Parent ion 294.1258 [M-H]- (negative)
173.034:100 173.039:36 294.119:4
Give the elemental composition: C17H17N3O2
Annotated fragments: 173.034 C9H5N2O2-
What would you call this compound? 1-cyano-N-(2-oxo-2,3-dihydro-1H-indol-5-yl)spiro[2.4]heptane-1-carboxamide
What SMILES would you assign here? N#CC1(C(=O)Nc2ccc3c(c2)CC(=O)N3)CC12CCCC2
MS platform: Bruker timsTOF Pro 2
Collision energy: 20 eV
CCS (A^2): 197.1
